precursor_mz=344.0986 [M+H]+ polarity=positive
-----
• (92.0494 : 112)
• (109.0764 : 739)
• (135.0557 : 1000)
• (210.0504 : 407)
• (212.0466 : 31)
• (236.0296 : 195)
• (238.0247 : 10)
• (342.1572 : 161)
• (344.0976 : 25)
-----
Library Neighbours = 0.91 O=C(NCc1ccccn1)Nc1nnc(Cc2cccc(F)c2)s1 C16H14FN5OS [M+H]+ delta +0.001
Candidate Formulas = C15H19ClFN3OS (-2.4 ppm), C16H14FN5OS (+3.0 ppm), C12H14FN5O6 (-4.3 ppm), C9H17F4NO8 (+6.7 ppm), C15H22ClN3S2 (-8.9 ppm); 79 CHNOPSFCl formulas within 10 ppm
Formula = C16H14FN5OS
Rdbe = 12
Groups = urea, benzene ring, pyridine, aryl fluoride
Smiles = O=C(NCc1ccccn1)Nc1nnc(Cc2ccc(F)cc2)s1
Instrument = Bruker timsTOF Pro 2
Collision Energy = 20 eV
Ccs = 182.2
